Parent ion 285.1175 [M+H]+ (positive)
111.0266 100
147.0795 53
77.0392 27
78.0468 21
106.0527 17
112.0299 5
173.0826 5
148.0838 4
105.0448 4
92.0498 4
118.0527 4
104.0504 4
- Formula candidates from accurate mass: C9H15F3N4O3 (+2.1 ppm), C15H16N4S (+2.3 ppm), C11H24O4S2 (-4.8 ppm), C14H20O4S (+7.0 ppm), C12H22F2OS2 (+7.8 ppm); 27 CHNOPSFCl formulas within 10 ppm
- Best-fit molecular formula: C15H16N4S
- Which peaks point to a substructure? 77.0392 = phenyl
- Functional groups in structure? aniline nitrogen, benzene ring, thiophene
- Which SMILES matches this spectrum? Cc1nc(-c2cccc(NCc3ccc(C)s3)c2)n[nH]1
- MS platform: Bruker timsTOF Pro 2
- Collision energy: 60 eV
- CCS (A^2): 164.9
